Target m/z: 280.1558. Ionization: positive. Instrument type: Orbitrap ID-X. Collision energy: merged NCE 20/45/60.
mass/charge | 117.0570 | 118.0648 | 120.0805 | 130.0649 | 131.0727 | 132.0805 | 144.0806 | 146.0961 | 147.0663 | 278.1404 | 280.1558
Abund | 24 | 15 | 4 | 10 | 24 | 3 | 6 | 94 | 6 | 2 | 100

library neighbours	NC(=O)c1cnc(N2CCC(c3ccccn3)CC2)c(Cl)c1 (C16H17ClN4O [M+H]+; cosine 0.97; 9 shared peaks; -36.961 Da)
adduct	[M+H]+
neutral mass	279.1484
candidate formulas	C16H17N5 (+0.5 ppm), C8H18F5N5 (+1.0 ppm), C12H22FNO5 (+1.2 ppm), C13H18FN5O (-3.6 ppm); 6 CHNOPSFCl formulas within 5 ppm
formula	C16H17N5
fragments	146.0961 C10H12N+; 131.0727 C9H9N+; 117.0570 C8H7N+
smiles	n1cnc(N2CCC(c3ccccn3)CC2)c2cc[nH]c12
